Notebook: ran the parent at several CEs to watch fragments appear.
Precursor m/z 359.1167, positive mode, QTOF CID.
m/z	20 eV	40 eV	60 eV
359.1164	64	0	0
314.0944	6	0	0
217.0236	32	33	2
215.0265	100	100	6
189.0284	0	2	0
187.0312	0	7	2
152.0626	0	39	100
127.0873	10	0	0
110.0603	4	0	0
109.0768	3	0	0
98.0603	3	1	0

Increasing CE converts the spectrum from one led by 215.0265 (C13H8ClO+) to one led by 152.0626 (C12H8+).
Ion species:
[M+H]+
Neutral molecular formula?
C19H19ClN2O3
Q: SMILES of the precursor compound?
NC(=O)C1(O)CCN(C(=O)c2cc(-c3ccccc3)ccc2Cl)CC1
